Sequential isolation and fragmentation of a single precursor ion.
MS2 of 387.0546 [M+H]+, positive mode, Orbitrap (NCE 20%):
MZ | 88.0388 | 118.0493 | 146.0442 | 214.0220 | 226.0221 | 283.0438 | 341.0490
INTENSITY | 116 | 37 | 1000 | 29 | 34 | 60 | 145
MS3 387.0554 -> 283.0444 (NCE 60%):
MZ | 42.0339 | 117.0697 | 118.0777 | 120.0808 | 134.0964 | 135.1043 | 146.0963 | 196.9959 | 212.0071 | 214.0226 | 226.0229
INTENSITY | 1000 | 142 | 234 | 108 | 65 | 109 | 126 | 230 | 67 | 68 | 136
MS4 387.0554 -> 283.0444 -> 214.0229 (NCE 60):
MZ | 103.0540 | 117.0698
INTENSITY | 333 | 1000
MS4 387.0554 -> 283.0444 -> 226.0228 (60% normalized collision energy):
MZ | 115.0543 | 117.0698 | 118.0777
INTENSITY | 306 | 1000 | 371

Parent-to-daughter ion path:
C15H20BrN2O5+ -(C3H4O4)-> C12H16BrN2O+ -(C3H3NO)-> C9H13BrN+
C15H20BrN2O5+ -(C3H4O4)-> C12H16BrN2O+ -(C2H3NO)-> C10H13BrN+
- Identify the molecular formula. C15H19BrN2O5
- Assigned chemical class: Carboxylic acids and derivatives / Amino acids, peptides, and analogues
- What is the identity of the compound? Mebrofenin
- Structure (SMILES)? Cc1cc(C)c(NC(=O)CN(CC(=O)O)CC(=O)O)c(C)c1Br
